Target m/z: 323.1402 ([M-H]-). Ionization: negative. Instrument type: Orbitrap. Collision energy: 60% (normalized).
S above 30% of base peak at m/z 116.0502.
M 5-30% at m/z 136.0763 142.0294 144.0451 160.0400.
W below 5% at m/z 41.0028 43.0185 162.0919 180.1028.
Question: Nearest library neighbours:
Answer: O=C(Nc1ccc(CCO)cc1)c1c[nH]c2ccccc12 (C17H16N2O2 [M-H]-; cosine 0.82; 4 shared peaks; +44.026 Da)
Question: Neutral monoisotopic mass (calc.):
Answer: 324.1474
Question: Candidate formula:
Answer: C19H20N2O3
Question: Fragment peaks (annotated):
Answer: 160.0400 C9H6NO2-; 136.0763 C8H10NO-; 116.0502 C8H6N-
Question: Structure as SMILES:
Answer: O=C(OC1CC2CC3CC(C1)N2CC3=O)c1c[nH]c2ccccc12
Question: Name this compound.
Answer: dolasetron
